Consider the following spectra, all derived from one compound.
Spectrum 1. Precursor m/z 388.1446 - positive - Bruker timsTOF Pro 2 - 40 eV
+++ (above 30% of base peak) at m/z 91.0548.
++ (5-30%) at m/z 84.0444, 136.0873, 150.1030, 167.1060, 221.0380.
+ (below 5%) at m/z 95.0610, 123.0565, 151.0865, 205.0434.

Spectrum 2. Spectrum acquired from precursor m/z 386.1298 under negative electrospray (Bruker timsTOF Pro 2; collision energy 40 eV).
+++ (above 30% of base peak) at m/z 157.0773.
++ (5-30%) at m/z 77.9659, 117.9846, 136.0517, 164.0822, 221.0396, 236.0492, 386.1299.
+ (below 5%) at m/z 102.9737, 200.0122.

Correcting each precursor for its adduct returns 387.1373 from 388.1446 as [M+H]+; 387.1371 from 386.1298 as [M-H]-.
1. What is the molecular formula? C18H21N5O3S
2. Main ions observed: from the [M-H]- precursor, 236.0492 C10H10N3O2S-, 164.0822 C8H10N3O-, 157.0773 C10H9N2-, 136.0517 C6H6N3O-, 77.9659 NO2S-
3. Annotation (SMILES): Cn1cc(C2OCCC2NS(=O)(=O)c2cnn(Cc3ccccc3)c2)cn1
